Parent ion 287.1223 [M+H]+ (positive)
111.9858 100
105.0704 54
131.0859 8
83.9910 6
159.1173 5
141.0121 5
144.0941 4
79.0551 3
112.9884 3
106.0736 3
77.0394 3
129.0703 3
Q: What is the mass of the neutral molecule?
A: 286.1140
Q: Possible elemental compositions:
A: C13H16F6 (-2.1 ppm), C16H18N2OS (+3.6 ppm), C17H19O2P (+9.6 ppm); 32 CHNOPSFCl formulas within 10 ppm
Q: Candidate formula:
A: C16H18N2OS
Q: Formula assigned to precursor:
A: C16H19N2OS+
Q: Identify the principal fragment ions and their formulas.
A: 159.1173 C12H15+, 131.0859 C10H11+, 111.9858 C4H2NOS+, 105.0704 C8H9+, 83.9910 C3H2NS+
Q: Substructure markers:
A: 77.0394 = phenyl
Q: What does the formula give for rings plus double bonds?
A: 9
Q: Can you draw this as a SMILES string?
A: Cc1ccc(CC2CCCN2C(=O)c2cscn2)cc1
Q: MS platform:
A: Bruker timsTOF Pro 2
Q: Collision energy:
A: 40 eV
Q: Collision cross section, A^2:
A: 162.1
